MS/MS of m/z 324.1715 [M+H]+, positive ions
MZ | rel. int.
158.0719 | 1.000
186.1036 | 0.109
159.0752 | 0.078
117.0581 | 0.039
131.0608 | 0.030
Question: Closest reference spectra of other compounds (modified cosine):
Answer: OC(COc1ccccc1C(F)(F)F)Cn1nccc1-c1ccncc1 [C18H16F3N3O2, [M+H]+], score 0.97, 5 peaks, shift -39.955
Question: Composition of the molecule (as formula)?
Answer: C19H21N3O2
Question: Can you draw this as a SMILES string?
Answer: Cc1cc(C)cc(OCC(O)Cn2nccc2-c2ccncc2)c1
Question: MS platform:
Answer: Bruker timsTOF Pro 2
Question: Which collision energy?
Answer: 60 eV
Question: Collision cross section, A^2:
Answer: 178.2
